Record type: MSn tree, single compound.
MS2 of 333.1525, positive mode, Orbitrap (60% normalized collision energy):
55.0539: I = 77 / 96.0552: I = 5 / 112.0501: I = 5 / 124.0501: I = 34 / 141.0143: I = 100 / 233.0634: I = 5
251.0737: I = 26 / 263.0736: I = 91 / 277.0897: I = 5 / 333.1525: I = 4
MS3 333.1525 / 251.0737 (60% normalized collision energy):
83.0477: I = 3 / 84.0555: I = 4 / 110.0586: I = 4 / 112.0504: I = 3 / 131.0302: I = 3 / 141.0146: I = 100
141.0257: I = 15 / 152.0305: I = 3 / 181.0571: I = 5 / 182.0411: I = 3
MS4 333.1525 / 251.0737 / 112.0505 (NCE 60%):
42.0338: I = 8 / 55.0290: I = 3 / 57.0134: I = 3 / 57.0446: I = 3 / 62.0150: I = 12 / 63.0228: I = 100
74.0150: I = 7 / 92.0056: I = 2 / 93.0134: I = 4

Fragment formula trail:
C17H19F2N4O+, minus C6H10 gives C11H9F2N4O+
Which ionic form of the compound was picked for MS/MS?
[M+H]+
Deduce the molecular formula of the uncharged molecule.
C17H18F2N4O
Name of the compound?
N-[2-(AZEPAN-1-YL)PYRIMIDIN-5-YL]-2,5-DIFLUOROBENZAMIDE
Translate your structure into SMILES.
O=C(Nc1cnc(N2CCCCCC2)nc1)c1cc(F)ccc1F
